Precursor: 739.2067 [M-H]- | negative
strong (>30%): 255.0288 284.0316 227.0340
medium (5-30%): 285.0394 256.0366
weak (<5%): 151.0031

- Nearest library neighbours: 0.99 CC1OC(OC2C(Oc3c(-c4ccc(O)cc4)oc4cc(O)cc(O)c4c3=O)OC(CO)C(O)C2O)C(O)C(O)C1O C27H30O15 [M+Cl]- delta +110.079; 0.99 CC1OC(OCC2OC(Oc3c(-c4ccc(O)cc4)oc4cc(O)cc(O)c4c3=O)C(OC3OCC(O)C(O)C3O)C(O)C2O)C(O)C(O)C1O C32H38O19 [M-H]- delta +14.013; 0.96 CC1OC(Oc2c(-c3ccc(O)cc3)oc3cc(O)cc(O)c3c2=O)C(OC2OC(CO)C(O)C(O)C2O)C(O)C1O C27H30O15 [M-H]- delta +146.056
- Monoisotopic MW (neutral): 740.2164
- Neutral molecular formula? C33H40O19
- Calculated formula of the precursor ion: C33H39O19-
- Fragment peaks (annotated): 285.0394 C15H9O6-; 284.0316 C15H8O6-; 255.0288 C14H7O5-
- Compound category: Flavonoid glycosides
- Structural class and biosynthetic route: Shikimates and Phenylpropanoids; Flavonoids
- Structure, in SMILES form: CC1OC(OCC2OC(Oc3c(-c4ccc(O)cc4)oc4cc(O)cc(O)c4c3=O)C(OC3OC(C)C(O)C(O)C3O)C(O)C2O)C(O)C(O)C1O
- Structure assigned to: Clitorin
- Has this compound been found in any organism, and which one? Lysimachia nummularia, Lysimachia fortunei, Lysimachia christinae and others
- MS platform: Orbitrap ID-X
- Which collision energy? 60% (normalized)
